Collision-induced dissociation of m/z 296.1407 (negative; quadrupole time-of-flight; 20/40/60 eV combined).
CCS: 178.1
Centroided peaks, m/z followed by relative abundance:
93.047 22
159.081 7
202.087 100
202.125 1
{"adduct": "[M-H]-", "formula": "C17H19N3O2", "fragments": "202.087 C12H12NO2-; 159.081 C11H11O-; 93.047 C5H5N2-", "smiles": "Cc1ccc(C)c2c(C)c(C(=O)NC(C)c3ncc[nH]3)oc12"}
